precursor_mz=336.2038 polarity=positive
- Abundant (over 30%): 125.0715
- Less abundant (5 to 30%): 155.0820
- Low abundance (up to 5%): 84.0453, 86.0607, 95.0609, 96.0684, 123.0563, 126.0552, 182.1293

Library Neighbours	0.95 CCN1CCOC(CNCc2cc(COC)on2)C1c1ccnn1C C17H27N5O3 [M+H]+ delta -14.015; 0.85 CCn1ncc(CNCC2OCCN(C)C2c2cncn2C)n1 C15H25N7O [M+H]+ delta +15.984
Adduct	[M+H]+
Formula	C16H25N5O3
Groups	methoxy, secondary amine, tertiary amine, morpholine, pyrazole
Smiles	c1cnn(C)c1C1C(CNCc2cc(COC)on2)OCCN1C
Instrument	Bruker timsTOF Pro 2
Collision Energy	40 eV
Ccs	176.7
